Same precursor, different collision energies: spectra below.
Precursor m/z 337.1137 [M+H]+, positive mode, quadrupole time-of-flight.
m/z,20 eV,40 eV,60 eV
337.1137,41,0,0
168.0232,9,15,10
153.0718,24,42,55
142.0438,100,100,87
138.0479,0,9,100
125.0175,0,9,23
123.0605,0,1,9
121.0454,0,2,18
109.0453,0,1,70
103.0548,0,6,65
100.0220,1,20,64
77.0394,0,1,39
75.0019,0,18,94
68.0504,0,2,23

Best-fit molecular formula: C15H17FN4O2S
Structure, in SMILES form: N(C(=O)NC(C)c1ccc(OC)c(F)c1)c1nnc(C2CC2)s1
